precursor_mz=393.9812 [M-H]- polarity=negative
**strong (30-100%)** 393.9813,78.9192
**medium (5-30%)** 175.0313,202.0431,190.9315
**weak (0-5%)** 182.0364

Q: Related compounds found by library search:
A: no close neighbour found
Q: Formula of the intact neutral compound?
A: C16H9BrF3N3O
Q: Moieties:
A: amide, benzene ring, pyrazole, aryl fluoride, aryl bromide
Q: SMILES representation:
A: O=C(Nc1cnn(-c2ccccc2F)c1)c1cc(F)c(F)cc1Br
Q: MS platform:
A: Bruker timsTOF Pro 2
Q: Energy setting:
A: stepped 20/40/60 eV
Q: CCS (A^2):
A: 178.5
